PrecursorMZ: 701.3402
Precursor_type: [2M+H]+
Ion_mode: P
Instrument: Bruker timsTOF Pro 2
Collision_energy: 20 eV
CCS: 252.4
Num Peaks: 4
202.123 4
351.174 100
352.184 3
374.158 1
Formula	C18H26N2O3S
Smiles	O=C(NC1CCCS(=O)(=O)C1)N1CCCCC1Cc1ccccc1
